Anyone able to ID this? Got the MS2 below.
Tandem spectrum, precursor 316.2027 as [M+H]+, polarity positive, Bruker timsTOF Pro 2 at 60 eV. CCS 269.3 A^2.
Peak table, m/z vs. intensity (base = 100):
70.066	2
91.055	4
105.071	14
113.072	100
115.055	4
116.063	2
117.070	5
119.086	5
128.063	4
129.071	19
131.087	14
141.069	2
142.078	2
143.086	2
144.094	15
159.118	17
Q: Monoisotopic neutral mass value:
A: 315.1947
Q: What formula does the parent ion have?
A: C18H26N3O2+
Q: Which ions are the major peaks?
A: 159.118 C12H15+; 144.094 C11H12+; 131.087 C10H11+; 129.071 C10H9+; 119.086 C9H11+; 117.070 C9H9+; 113.072 C5H9N2O+; 105.071 C8H9+
Q: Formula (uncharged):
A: C18H25N3O2
Q: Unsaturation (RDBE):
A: 8
Q: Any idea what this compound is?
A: 1-[2-oxo-2-(3,3,7-trimethyl-1,2,3,4-tetrahydroisoquinolin-2-yl)ethyl]-1,3-diazinan-2-one
Q: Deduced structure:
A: c1c(C)ccc2c1CN(C(=O)CN1CCCNC1=O)C(C)(C)C2
